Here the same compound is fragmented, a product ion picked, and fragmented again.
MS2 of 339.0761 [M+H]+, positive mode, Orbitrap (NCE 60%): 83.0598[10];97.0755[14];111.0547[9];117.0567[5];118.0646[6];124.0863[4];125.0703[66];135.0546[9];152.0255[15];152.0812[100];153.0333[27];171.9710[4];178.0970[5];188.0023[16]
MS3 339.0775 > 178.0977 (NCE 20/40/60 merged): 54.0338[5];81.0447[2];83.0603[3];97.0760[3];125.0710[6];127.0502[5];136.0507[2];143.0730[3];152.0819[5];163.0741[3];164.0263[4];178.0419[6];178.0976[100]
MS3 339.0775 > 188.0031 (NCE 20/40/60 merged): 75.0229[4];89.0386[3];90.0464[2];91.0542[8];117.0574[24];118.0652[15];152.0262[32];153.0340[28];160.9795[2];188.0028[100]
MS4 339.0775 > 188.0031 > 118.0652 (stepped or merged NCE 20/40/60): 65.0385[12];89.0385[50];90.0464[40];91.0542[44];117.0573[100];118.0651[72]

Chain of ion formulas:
C15H17Cl2N4O+ -(C6H5Cl2N)-> C9H12N3O+
C15H17Cl2N4O+ -(C7H9N3O)-> C8H8Cl2N+ -(Cl2)-> C8H8N+
1. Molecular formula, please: C15H16Cl2N4O
2. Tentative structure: c1cn(C)c(=O)c(N2CCN(c3cccc(Cl)c3Cl)CC2)n1
